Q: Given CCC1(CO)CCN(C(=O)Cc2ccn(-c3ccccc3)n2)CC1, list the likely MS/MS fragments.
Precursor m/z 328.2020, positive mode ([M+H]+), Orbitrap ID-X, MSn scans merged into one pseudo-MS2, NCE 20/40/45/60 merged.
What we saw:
55.054|14;56.049|6;70.065|7;84.081|20;95.049|17;96.044|7;117.057|9;126.128|57;130.065|11;144.138|94;157.076|100;328.203|93
